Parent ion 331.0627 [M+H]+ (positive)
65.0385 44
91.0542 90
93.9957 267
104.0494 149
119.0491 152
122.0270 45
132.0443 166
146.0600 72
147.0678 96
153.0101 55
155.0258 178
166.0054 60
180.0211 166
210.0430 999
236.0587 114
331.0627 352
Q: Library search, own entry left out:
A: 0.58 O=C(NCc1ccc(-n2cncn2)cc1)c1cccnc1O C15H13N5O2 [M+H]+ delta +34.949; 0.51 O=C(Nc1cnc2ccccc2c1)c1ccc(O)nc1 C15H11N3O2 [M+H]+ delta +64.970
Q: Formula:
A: C12H15ClN4O3S
Q: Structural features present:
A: methoxy, sulfonamide, benzene ring, aryl chloride
Q: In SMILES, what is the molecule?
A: CNS(=O)(=O)CCn1cc(-c2ccc(OC)cc2Cl)nn1
Q: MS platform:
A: Orbitrap ID-X, MSn scans merged into one pseudo-MS2
Q: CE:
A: merged NCE 20/30/40/60
